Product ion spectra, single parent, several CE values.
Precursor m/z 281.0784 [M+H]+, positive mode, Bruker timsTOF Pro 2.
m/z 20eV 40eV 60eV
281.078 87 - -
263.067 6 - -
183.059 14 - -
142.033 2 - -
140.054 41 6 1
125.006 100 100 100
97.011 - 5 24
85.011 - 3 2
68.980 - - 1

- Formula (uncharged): C13H16N2OS2
- Predicted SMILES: c1cc(C)sc1C(=O)NCCc1csc(CC)n1
